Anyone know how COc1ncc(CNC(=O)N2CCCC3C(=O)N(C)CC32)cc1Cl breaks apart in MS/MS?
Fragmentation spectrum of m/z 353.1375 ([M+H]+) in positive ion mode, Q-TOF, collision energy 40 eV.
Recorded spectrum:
tall, > 30 %: 153.1025 [C8H13N2O+] 155.1185 [C8H15N2O+] 156.0213 [C7H7ClNO+]
medium, 5–30 %: 86.9995 96.0812 [C6H10N+] 111.0553 [C5H7N2O+] 124.0759 [C7H10NO+] 126.0915 [C7H12NO+] 138.0918 [C8H12NO+] 181.0974 [C9H13N2O2+] 199.0268 [C8H8ClN2O2+]
